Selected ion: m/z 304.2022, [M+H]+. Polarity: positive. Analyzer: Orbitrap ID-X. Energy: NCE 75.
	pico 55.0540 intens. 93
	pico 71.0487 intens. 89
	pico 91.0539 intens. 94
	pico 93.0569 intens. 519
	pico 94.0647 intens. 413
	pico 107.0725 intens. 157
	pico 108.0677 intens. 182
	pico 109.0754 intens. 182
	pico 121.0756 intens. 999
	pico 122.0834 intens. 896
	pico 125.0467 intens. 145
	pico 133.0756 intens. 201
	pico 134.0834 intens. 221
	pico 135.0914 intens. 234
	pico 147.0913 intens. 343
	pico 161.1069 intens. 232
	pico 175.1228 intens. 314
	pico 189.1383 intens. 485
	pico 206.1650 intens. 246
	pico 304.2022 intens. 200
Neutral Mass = 303.1947
Formula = C17H25N3O2
Precursor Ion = C17H26N3O2+
Smiles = Cc1cc(N2CCC(CNC(=O)C3CCOC3)CC2)ccn1
